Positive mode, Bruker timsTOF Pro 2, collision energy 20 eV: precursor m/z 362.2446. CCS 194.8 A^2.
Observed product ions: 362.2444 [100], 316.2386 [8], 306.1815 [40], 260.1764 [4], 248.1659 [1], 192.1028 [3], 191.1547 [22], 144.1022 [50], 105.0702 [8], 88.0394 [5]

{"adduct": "[M+H]+", "formula": "C20H31N3O3", "smiles": "C(=O)(CN(CC(=O)O)C(C)CC)N1CCN(Cc2ccccc2C)CC1"}
